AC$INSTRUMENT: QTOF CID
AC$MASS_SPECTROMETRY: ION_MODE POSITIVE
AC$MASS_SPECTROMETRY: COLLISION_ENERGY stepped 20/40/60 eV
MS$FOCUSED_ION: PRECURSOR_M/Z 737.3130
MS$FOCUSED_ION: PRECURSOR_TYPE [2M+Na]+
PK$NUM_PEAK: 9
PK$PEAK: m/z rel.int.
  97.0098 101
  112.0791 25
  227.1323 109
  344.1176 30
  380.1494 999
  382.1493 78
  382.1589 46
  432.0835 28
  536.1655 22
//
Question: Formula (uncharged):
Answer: C18H23N5OS
Question: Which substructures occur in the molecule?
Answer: amide, secondary amine, piperidine, thiophene
Question: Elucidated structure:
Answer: s1ccc(CN(C(=O)c2cn(CC=C)nn2)C2CC23CCNCC3)c1
